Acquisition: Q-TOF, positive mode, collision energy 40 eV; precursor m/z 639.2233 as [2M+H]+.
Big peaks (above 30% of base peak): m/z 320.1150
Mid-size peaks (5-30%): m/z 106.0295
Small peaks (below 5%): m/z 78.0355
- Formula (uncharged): C17H13N5O2
- Can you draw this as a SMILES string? Cc1c[nH]c(=O)n1-c1cccc(-c2noc(-c3cccnc3)n2)c1
